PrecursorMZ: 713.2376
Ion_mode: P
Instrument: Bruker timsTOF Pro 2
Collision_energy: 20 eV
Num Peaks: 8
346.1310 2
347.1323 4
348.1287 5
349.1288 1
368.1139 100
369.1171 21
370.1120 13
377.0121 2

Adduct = [2M+Na]+
Neutral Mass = 345.1244
Formula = C18H20ClN3O2
Precursor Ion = C36H40Cl2N6NaO4+
